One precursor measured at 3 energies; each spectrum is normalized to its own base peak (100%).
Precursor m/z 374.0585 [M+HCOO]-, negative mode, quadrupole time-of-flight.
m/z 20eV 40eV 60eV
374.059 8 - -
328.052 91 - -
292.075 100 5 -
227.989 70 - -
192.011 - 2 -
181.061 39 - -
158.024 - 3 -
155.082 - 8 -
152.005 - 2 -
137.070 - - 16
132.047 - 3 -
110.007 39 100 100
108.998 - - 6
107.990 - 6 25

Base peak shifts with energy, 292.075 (C13H14N3O3S-) first, then 110.007 (C5H4NS-) at the top of the ramp.
FORMULA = C13H16ClN3O3S
SMILES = O=C(NCCCN1C(=O)CCC1=O)NCc1ccc(Cl)s1
NAME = 3-[(5-chlorothiophen-2-yl)methyl]-1-[3-(2,5-dioxopyrrolidin-1-yl)propyl]urea
